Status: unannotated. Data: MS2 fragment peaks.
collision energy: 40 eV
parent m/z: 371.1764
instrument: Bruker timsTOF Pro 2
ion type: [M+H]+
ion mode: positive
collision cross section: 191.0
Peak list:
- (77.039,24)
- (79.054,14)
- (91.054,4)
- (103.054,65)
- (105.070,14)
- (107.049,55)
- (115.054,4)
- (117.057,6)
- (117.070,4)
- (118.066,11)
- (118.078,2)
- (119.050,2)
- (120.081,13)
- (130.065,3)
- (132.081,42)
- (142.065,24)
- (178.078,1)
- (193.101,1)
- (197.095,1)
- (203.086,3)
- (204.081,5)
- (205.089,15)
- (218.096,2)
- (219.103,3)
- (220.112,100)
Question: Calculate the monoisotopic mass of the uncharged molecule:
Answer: 370.1681
Question: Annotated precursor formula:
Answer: C24H23N2O2+
Question: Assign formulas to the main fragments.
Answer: 220.112 C16H14N+; 107.049 C7H7O+; 103.054 C8H7+
Question: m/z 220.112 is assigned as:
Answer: C16H14N+
Question: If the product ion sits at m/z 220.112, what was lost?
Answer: C8H9NO2
Question: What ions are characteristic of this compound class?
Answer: 77.039 = phenyl
Question: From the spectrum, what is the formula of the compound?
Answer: C24H22N2O2
Question: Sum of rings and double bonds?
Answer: 15
Question: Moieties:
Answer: amide, benzene ring, indole
Question: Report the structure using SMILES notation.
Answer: O=C(COc1ccccc1)NCC(c1ccccc1)c1c[nH]c2ccccc12
